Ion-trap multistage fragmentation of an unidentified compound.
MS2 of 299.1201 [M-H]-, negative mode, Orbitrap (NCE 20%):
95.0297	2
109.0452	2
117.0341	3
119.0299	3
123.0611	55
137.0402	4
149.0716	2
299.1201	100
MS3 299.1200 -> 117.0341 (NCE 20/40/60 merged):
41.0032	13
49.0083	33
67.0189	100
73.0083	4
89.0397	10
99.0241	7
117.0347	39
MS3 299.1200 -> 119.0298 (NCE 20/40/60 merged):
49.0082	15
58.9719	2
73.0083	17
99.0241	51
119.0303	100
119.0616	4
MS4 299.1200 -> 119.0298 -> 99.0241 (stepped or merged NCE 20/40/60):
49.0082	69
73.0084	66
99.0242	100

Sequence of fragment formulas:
C17H16FN2O2- -(C9H11FN2O)-> C8H5O-
C17H16FN2O2- -(C9H12N2O2)-> C8H4F- -(FH)-> C8H3-
{"formula": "C17H17FN2O2", "smiles": "CC(C(=O)Nc1cnc2c(c1)COCC2)c1cccc(F)c1"}
